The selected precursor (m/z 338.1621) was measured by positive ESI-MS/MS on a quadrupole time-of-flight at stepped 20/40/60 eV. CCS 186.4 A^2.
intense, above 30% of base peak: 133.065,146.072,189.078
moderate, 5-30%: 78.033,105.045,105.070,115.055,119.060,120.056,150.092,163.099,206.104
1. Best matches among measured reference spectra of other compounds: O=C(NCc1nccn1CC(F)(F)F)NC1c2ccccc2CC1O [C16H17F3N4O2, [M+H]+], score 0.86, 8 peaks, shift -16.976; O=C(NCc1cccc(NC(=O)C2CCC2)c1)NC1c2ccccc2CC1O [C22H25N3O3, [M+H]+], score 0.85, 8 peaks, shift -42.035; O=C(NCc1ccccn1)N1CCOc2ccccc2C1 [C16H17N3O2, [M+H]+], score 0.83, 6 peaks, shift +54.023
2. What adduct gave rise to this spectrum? [M+H]+
3. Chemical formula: C18H19N5O2
4. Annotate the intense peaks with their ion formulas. 189.078 C9H9N4O+, 146.072 C8H8N3+, 133.065 C9H9O+
5. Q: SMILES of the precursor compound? N#Cc1cccnc1NCCNC(=O)NC1c2ccccc2CC1O
